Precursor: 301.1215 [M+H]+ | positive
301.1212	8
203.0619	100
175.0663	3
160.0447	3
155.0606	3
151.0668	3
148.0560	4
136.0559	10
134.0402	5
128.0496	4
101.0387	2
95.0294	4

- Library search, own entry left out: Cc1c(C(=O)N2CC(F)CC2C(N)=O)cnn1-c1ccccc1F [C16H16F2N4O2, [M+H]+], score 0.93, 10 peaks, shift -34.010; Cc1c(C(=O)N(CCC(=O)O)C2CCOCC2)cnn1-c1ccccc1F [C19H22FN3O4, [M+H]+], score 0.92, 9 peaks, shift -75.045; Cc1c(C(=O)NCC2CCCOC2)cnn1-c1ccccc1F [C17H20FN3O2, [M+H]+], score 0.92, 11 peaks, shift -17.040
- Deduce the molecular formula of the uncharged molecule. C14H13FN6O
- What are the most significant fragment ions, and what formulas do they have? 203.0619 C11H8FN2O+, 175.0663 C10H8FN2+, 155.0606 C10H7N2+, 95.0294 C6H4F+
- Putative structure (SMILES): Cc1c(C(=O)Nc2nncn2C)cnn1-c1ccccc1F
- Instrument: Bruker timsTOF Pro 2
- Collision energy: stepped 20/40/60 eV
- CCS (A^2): 171.3
